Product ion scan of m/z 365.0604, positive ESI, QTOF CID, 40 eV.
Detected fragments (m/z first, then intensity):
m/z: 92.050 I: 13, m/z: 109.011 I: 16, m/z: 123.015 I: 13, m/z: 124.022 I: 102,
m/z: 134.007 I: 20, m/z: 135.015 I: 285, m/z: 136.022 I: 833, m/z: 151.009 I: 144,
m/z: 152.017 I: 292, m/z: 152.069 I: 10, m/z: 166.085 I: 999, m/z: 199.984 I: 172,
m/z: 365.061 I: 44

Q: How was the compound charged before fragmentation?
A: [M+H]+
Q: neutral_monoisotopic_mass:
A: 364.0527
Q: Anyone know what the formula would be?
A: C14H15F3N2O2S2
Q: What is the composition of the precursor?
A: C14H16F3N2O2S2+
Q: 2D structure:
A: C1CC(C(F)(F)F)C(C)N(S(=O)(=O)c2cnc3ccsc3c2)C1
